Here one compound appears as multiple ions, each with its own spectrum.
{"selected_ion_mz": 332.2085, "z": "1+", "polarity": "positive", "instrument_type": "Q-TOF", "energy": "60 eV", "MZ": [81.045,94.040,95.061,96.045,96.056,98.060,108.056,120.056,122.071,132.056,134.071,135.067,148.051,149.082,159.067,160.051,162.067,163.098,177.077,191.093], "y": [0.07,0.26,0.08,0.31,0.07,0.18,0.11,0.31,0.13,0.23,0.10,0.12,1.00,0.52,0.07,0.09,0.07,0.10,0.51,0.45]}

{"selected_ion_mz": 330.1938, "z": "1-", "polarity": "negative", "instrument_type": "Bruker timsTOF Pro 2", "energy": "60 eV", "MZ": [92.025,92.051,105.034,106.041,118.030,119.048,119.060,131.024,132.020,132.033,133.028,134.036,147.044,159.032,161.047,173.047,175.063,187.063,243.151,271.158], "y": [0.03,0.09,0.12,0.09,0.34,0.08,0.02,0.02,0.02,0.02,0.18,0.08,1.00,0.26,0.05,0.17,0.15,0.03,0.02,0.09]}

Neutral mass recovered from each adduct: 331.2012 from 332.2085 as [M+H]+; 331.2011 from 330.1938 as [M-H]-.
FORMULA	C17H25N5O2
FRAGMENTS	from the [M-H]- precursor, 271.158 C15H19N4O-, 175.063 C8H7N4O-, 173.047 C8H5N4O-, 159.032 C7H3N4O-, 106.041 C5H4N3-
SMILES	C(CN(CC(N)=O)Cc1cc(=O)n2nccc2[nH]1)C1CCCCC1
